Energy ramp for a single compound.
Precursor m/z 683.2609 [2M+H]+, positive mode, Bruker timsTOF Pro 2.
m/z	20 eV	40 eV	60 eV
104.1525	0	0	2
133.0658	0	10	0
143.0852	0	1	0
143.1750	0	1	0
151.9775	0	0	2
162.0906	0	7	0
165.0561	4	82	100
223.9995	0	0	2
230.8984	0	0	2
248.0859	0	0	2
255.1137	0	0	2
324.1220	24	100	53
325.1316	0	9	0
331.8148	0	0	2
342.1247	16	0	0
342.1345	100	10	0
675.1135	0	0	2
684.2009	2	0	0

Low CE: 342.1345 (C19H20NO5+) most intense. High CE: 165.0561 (C9H9O3+) most intense.
Q: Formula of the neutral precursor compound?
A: C19H19NO5
Q: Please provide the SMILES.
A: COc1ccc(CNC(=O)C2CCOc3ccccc32)cc1C(=O)O
